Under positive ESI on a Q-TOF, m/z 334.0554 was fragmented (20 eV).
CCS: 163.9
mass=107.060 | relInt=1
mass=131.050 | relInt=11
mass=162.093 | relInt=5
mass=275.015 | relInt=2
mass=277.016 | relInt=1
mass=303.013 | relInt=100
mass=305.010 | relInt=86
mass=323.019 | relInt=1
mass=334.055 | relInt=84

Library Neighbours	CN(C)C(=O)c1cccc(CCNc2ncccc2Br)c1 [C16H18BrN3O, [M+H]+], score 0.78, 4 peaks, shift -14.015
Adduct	[M+H]+
Formula	C15H16BrN3O
Fragments	303.013 C14H12BrN2O+; 162.093 C10H12NO+; 131.050 C9H7O+
Neutral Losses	CH5N (methylamine) to 303.013
Smiles	CNC(=O)c1cccc(CCNc2ccc(Br)cn2)c1
